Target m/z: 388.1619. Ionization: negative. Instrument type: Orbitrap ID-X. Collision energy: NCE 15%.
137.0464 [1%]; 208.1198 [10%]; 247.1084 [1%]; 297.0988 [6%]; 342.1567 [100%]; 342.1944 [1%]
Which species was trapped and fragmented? [M+HCOO]-. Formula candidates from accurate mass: C12H22ClN9O (+0.3 ppm), C12H21F4N5O2 (+1.6 ppm), C16H25NO7 (+1.7 ppm), C17H21N5O3 (-2.2 ppm); 22 CHNOPSFCl formulas within 5 ppm. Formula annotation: C17H21N5O3. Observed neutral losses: CH2O2 (formic acid from the adduct) to 342.1567. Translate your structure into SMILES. Cc1nnc2n1CC(C(=O)N(C)C)N(C(=O)Cc1cccc(O)c1)C2.
